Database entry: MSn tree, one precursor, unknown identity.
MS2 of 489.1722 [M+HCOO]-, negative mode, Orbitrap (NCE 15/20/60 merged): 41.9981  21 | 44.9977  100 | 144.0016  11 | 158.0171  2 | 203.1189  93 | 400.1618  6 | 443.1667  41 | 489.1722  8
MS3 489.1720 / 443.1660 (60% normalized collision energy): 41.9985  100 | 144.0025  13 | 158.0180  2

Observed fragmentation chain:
C24H27ClFN4O4-, minus CH2O2 gives C23H25ClFN4O2-
Q: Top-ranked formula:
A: C23H26ClFN4O2
Q: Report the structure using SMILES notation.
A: NC(=O)C1(c2ccccc2)CCN(C(=O)NC2CCN(c3ccc(Cl)c(F)c3)C2)CC1
